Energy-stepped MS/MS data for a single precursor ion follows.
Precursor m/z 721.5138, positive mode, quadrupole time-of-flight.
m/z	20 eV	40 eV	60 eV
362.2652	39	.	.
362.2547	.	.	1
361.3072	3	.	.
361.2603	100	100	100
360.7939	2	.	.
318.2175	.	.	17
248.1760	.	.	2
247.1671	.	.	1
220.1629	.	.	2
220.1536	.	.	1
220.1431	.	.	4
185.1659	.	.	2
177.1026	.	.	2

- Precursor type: [2M+H]+
- Which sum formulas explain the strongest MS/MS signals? 361.2603 C20H33N4O2+, 318.2175 C18H28N3O2+
- Formula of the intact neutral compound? C20H32N4O2
- Can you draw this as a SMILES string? O=C(c1cc(C2CCCCC2)n[nH]1)N1CCN(CC2CCOCC2)CC1
